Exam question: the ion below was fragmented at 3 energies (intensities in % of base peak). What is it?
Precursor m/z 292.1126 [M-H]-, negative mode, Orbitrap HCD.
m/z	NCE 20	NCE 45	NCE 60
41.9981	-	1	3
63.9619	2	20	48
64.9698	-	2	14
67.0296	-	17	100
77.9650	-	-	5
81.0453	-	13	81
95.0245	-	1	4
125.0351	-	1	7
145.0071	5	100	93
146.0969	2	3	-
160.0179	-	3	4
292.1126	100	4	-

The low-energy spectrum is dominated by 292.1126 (C14H18N3O2S-), the high-energy spectrum by 67.0296 (C3H3N2-).
MolecularFormula:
C14H19N3O2S
Can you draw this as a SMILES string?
Cc1cc(C)cc(C(C)NS(=O)(=O)c2cn(C)cn2)c1
